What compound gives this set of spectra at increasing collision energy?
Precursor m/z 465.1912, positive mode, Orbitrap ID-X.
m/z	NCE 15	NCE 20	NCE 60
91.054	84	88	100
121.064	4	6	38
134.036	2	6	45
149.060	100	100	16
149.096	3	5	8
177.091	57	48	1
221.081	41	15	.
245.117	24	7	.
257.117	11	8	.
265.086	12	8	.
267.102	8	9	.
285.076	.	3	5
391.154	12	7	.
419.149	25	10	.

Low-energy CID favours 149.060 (C9H9O2+), whereas high-energy CID favours 91.054 (C7H7+).
ADDUCT	[M+H-H2O]+
FORMULA	C27H30O8
SMILES	CCOC(=O)C(Oc1ccccc1OC)C(O)c1cc(OC)c(OCc2ccccc2)c(OC)c1
